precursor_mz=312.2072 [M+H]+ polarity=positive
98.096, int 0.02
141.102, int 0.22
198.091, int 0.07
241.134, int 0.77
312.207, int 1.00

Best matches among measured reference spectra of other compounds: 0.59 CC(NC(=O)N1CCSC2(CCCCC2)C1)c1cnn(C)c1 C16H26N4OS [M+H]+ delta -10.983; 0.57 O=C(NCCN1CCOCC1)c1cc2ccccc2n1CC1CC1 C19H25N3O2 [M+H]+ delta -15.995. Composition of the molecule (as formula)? C19H25N3O. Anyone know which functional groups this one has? amide, tertiary amine, benzene ring, pyrrolidine. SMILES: CCn1cc(-c2ccccc2)cc1C(=O)NCCN1CCCC1. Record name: 1-ETHYL-4-PHENYL-N-[2-(PYRROLIDIN-1-YL)ETHYL]-1H-PYRROLE-2-CARBOXAMIDE. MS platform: Orbitrap ID-X. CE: NCE 20%.
